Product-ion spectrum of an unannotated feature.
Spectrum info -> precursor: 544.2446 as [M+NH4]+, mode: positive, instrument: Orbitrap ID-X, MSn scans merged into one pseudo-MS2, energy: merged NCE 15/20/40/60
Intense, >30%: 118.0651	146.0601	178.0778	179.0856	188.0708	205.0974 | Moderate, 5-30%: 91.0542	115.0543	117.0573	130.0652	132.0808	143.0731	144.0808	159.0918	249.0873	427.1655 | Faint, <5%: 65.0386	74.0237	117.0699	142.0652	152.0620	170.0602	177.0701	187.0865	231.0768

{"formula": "C31H30N2O6", "name": "Fmoc-D-Trp(Boc)-OH", "smiles": "CC(C)(C)OC(=O)n1cc(CC(NC(=O)OCC2c3ccccc3-c3ccccc32)C(=O)O)c2ccccc21"}
